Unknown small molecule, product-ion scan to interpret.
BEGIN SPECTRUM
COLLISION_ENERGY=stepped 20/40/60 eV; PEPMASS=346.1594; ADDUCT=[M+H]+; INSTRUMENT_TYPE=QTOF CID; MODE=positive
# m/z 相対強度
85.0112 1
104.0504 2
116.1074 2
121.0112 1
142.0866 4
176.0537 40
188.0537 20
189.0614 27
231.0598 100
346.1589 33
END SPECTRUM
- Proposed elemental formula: C18H23N3O2S
- Tentative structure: Cc1nc(-c2ccccc2)sc1CNC(=O)N1CCCC(CO)C1
- Assigned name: 3-(hydroxymethyl)-N-[(4-methyl-2-phenyl-1,3-thiazol-5-yl)methyl]piperidine-1-carboxamide
